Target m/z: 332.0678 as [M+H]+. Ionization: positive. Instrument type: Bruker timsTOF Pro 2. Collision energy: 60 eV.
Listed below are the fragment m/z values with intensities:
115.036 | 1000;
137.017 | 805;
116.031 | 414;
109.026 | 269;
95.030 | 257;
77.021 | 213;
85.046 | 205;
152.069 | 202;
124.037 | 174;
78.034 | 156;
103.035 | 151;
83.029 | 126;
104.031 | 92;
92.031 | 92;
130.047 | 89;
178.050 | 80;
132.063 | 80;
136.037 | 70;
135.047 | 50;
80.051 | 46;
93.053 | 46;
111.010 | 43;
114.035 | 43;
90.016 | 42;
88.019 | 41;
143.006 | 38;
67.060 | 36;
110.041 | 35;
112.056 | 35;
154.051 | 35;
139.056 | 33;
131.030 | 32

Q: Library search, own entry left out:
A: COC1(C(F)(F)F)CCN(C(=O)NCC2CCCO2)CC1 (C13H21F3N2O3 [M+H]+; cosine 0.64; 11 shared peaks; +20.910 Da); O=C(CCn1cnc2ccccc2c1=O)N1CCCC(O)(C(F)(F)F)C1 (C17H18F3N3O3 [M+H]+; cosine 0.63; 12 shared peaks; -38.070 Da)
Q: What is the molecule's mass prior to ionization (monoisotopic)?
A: 331.0602
Q: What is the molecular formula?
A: C13H12F3N3O2S
Q: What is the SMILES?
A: O=C(c1nc2cnccc2s1)N1CCCC(O)(C(F)(F)F)C1
